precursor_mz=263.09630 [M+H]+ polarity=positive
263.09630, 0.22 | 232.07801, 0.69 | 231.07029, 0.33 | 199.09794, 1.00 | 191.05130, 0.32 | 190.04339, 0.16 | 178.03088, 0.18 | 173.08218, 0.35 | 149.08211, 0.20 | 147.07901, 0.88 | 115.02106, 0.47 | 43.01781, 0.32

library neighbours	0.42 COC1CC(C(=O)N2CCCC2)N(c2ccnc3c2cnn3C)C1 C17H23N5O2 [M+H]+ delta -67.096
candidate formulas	C12H14N4OS (+0.7 ppm), C10H16FN2O3P (+2.9 ppm), C9H15FN4O2S (-3.6 ppm), C9H12F2N4O3 (+4.9 ppm); 11 CHNOPSFCl formulas within 5 ppm
formula	C12H14N4OS
class	Pyrimidines and pyrimidine derivatives
groups	alcohol; thioether; pyrimidine
smiles	C1c2cnc(C)nc2N=C2SC(CCO)=C(C)N12
name	Thiochrome
instrument	Orbitrap ID-X
collision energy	NCE 60
